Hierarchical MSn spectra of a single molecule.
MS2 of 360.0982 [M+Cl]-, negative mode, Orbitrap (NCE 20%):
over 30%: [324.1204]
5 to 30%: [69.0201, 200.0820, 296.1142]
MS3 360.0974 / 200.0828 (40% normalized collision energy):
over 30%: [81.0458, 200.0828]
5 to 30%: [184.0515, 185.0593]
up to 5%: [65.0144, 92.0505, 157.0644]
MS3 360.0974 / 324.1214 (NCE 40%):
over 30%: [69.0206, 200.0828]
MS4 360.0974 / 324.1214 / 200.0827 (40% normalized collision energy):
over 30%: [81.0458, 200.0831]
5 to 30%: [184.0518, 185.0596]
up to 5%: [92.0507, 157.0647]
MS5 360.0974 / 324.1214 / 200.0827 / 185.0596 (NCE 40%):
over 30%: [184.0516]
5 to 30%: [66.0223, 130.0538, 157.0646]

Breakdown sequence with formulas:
C15H15ClN7O2-, minus C4H5ClN4O gives C11H10N3O-
C15H15ClN7O2-, minus ClH gives C15H14N7O2-, minus C4H4N4O gives C11H10N3O-, minus CH3 gives C10H7N3O-
{"formula": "C15H15N7O2", "smiles": "Cn1ccnc1C(=O)c1ccc(NC(=O)CCn2cnnn2)cc1"}
